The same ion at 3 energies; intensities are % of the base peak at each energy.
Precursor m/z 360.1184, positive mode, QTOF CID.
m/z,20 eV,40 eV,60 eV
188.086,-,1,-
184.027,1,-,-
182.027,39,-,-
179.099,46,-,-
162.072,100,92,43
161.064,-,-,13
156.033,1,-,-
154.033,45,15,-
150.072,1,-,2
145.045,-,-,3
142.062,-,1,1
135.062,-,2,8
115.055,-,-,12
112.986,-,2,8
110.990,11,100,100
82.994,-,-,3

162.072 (C10H9FN+) rules the low-energy spectrum, and 110.990 (C5H3OS+) rules the high-energy one.
Question: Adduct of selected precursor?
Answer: [M+H]+
Question: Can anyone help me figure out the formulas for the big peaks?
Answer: 182.027 C8H8NO2S+, 179.099 C10H12FN2+, 162.072 C10H9FN+, 115.055 C9H7+, 110.990 C5H3OS+
Question: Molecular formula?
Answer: C18H18FN3O2S
Question: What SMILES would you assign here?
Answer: CC(NC(=O)c1cccs1)C(=O)NCCc1c[nH]c2cc(F)ccc12
